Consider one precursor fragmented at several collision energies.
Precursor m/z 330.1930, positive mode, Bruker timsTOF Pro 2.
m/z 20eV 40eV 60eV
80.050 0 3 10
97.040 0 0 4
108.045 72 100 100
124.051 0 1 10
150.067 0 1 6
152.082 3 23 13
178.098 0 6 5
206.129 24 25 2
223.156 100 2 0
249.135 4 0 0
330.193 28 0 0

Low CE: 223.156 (C11H19N4O+) most intense. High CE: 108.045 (C6H6NO+) most intense.
Adduct: [M+H]+
Fragments: 223.156 C11H19N4O+, 206.129 C11H16N3O+, 152.082 C7H10N3O+, 108.045 C6H6NO+, 80.050 C5H6N+
Formula: C17H23N5O2
Smiles: c1(=O)c(N2CCC(NC(=O)c3cc[nH]c3C)CC2)nccn1CC
